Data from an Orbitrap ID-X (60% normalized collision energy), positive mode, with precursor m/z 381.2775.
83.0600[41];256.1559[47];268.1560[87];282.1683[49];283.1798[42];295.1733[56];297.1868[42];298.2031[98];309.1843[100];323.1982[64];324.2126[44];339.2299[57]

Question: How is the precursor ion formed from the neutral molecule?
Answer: [M+H]+
Question: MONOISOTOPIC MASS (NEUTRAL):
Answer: 380.2688
Question: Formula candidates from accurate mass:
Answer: C21H36F4O (0.0 ppm), C19H41FN2S2 (+1.9 ppm), C20H41ClO4 (+2.3 ppm), C26H36O2 (-3.4 ppm), C22H32N6 (+3.6 ppm); 14 CHNOPSFCl formulas within 5 ppm
Question: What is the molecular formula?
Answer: C22H32N6
Question: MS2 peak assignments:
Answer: 339.2299 C19H27N6+; 323.1982 C18H23N6+; 268.1560 C15H18N5+
